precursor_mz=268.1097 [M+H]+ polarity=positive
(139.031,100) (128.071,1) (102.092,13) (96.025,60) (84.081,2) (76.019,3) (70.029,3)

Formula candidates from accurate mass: C13H18NO3P (0.0 ppm), C14H18ClNO2 (-0.7 ppm), C12H14FN3O3 (+1.9 ppm), C9H15F2N3O4 (-2.4 ppm), C7H14F5N3O2 (+6.8 ppm); 20 CHNOPSFCl formulas within 10 ppm
Which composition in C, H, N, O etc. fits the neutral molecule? C12H14FN3O3
Precursor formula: C12H15FN3O3+
Q: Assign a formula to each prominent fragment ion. 139.031 C6H4FN2O+; 102.092 C5H12NO+; 96.025 C5H3FN+; 70.029 C3H4NO+
Compute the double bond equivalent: 7
Which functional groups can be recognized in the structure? amide; pyridine; morpholine; aryl fluoride
Write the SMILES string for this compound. CC1CN(C(=O)C(=O)Nc2ccc(F)cn2)CCO1
Instrument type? Bruker timsTOF Pro 2
Energy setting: 40 eV
Collision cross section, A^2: 160.4
